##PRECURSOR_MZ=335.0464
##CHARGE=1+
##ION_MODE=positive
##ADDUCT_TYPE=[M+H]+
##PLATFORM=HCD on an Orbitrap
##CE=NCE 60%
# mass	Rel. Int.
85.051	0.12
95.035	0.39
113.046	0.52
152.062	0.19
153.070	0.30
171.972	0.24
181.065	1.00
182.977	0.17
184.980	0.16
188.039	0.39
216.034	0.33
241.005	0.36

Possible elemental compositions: C15H12Cl2N4O (+0.9 ppm), C13H10F4N2O2S (-2.4 ppm), C8H13F2N2O8P (+4.1 ppm); 57 CHNOPSFCl formulas within 5 ppm. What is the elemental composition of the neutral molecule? C15H12Cl2N4O. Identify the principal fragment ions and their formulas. 241.005 C9H7Cl2N4+; 188.039 C12H9Cl+; 182.977 C9H5Cl2+; 181.065 C13H9O+; 171.972 C7H4Cl2N+; 95.035 C3H3N4+; 85.051 C2H5N4+. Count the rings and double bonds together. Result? 11. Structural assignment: Clc1ccc(C2CC(c3ccco3)n3ncnc3N2)cc1Cl.
